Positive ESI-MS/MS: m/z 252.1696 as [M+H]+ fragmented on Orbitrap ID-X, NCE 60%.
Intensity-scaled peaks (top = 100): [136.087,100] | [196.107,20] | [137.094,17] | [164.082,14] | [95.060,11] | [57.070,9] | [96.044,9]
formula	C13H21N3O2
groups	ester; methoxy
smiles	COC(=O)C1CCc2nnc(CC(C)(C)C)n2C1
